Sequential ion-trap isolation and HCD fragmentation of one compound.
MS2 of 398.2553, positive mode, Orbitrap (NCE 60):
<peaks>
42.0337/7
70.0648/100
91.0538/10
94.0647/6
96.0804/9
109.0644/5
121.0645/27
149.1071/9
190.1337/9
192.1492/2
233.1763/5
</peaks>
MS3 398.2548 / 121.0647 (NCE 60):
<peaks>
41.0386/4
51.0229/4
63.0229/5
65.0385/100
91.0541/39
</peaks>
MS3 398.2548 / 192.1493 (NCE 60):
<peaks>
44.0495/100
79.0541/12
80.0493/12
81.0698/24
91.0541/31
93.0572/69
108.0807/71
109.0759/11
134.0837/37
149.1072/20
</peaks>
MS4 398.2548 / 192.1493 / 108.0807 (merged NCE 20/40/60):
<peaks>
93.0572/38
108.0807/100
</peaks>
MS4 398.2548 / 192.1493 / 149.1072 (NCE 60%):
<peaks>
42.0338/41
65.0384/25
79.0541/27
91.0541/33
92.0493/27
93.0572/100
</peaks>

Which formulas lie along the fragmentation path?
C22H32N5O2+, minus C14H23N5O gives C8H9O+
C22H32N5O2+, minus C11H14N2O2 gives C11H18N3+, minus C4H8N2 gives C7H10N+
C22H32N5O2+, minus C11H14N2O2 gives C11H18N3+, minus C2H5N gives C9H13N2+
{"adduct": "[M+H]+", "formula": "C22H31N5O2", "smiles": "C1CN(CC(=O)NCc2ccccc2OC)CCC1c1nc(C)n2c1CNCC2"}
